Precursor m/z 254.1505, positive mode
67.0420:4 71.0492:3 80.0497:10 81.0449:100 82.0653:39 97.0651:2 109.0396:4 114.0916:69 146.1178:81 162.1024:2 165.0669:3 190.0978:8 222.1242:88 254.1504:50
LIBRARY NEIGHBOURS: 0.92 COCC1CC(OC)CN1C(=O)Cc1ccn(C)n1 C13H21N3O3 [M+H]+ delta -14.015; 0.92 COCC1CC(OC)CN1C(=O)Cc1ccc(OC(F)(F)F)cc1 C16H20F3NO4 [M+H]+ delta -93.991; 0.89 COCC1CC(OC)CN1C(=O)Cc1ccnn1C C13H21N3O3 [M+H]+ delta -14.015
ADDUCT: [M+H]+
FORMULA: C12H19N3O3
FRAGMENTS: 222.1242 C11H16N3O2+; 146.1178 C7H16NO2+; 114.0916 C6H12NO+; 82.0653 C5H8N+; 81.0449 C4H5N2+
NAME: 1-[(2S,4S)-4-methoxy-2-(methoxymethyl)pyrrolidin-1-yl]-2-(1H-pyrazol-5-yl)ethan-1-one
SMILES: COCC1CC(OC)CN1C(=O)Cc1ccn[nH]1
INSTRUMENT: Bruker timsTOF Pro 2
COLLISION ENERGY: stepped 20/40/60 eV
CCS: 154.0
